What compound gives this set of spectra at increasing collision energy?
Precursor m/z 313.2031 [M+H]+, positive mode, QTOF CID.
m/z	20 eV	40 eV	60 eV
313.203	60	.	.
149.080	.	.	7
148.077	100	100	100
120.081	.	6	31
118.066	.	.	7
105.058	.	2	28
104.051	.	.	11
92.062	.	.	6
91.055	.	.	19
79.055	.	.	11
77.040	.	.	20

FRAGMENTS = 148.077 C9H10NO+; 120.081 C8H10N+; 105.058 C7H7N+; 104.051 C7H6N+; 91.055 C7H7+; 79.055 C6H7+; 77.040 C6H5+
FORMULA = C18H24N4O
SMILES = CN(C)c1ccc(C(=O)N2CCCC(c3nccn3C)C2)cc1
NAME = N,N-dimethyl-4-[3-(1-methyl-1H-imidazol-2-yl)piperidine-1-carbonyl]aniline
